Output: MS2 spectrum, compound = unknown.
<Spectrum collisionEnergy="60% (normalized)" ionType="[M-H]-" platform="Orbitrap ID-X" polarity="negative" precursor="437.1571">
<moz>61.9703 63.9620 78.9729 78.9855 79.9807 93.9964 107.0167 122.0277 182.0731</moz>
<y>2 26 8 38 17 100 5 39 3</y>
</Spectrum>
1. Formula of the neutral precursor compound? C21H30N2O4S2
2. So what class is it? Benzenoids > Benzene and substituted derivatives > Biphenyls and derivatives
3. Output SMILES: CC(CNS(=O)(=O)C(C)C)c1ccc(-c2ccc(CCNS(C)(=O)=O)cc2)cc1
4. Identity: Mibampator
